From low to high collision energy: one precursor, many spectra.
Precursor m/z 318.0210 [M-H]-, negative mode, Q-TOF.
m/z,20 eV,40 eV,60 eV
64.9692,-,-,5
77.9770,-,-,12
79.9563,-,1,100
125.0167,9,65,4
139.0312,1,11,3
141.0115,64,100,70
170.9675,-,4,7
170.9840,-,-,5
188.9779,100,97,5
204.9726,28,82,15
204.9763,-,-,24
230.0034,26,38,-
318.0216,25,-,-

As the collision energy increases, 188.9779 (C7H6ClO2S-) gives way to 79.9563 (O3S-) as the dominant ion.
1. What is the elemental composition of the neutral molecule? C12H14ClNO5S
2. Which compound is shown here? 4-(5-chloro-2-methylbenzenesulfonyl)morpholine-3-carboxylic acid
3. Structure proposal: Cc1ccc(Cl)cc1S(=O)(=O)N1CCOCC1C(=O)O
